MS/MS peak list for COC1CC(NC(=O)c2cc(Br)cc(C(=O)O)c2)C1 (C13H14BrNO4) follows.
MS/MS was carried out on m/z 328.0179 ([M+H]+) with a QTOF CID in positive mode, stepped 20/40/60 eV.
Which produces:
85.065(627) [C5H9O+];114.053(39) [C5H8NO2+];142.948(37);147.068(45) [C9H9NO+];226.934(999) [C8H4BrO3+];243.959(84) [C8H7BrNO3+];328.019(313) [C13H15BrNO4+]
